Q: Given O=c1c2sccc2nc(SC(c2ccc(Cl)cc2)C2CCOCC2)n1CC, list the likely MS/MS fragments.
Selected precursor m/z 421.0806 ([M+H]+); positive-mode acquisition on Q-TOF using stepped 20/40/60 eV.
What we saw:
strong (>30%): 209.073 191.063 163.031 125.016
medium (5-30%): 213.016 184.985 167.958 165.047 156.094 130.078 128.063 127.055
weak (<5%): 155.086 149.016 141.071 139.031
CCS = 197.7
